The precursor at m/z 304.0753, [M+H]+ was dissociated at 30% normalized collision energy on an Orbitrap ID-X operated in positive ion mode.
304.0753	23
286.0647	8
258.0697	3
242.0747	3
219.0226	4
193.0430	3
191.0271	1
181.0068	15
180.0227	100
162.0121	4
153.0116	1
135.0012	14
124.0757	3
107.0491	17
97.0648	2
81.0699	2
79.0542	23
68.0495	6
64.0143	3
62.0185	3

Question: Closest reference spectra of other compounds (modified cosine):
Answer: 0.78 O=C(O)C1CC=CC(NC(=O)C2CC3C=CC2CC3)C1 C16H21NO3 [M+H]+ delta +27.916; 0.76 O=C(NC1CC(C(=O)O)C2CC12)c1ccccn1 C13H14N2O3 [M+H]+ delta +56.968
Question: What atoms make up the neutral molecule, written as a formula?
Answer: C14H13N3O3S
Question: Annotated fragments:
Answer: 286.0647 C14H12N3O2S+, 242.0747 C13H12N3S+, 180.0227 C7H6N3OS+, 162.0121 C7H4N3S+, 135.0012 C6H3N2S+, 107.0491 C7H7O+, 79.0542 C6H7+, 68.0495 C4H6N+
Question: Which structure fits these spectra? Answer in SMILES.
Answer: O=C(O)C1CC2CCC1N2C(=O)c1ncnc2ccsc12
